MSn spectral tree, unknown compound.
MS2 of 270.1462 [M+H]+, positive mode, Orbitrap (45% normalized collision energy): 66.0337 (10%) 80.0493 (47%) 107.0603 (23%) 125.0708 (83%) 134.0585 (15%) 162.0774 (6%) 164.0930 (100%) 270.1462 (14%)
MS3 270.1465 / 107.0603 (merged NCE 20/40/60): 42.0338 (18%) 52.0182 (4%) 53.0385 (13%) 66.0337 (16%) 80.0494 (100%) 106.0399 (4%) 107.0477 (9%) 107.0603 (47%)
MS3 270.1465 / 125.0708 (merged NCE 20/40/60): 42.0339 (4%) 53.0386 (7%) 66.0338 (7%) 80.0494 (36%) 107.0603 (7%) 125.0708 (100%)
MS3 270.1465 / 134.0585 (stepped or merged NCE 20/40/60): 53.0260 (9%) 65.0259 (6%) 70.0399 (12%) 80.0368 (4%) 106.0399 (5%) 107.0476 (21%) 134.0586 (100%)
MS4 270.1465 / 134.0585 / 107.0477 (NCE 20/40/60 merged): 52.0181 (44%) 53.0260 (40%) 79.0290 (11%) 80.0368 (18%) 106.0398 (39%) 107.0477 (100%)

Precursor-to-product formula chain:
C13H16N7+, minus C7H9N5 gives C6H7N2+
C13H16N7+, minus C7H10N3 gives C6H6N4+, minus CHN gives C5H5N3+
Question: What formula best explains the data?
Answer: C13H15N7
Question: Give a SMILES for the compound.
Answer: Cc1cnc(Cn2cnc3c(N(C)C)ncnc32)cn1
